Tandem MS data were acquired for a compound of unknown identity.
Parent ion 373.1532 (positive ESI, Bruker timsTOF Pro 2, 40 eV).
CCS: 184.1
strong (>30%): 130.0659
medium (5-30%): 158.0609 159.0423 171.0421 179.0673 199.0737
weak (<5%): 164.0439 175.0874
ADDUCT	[M+H]+
FORMULA	C21H19F3N2O
GROUPS	amide; benzene ring; indole; trifluoromethyl
SMILES	O=C(Cc1c[nH]c2ccccc12)NC1(c2cccc(C(F)(F)F)c2)CCC1
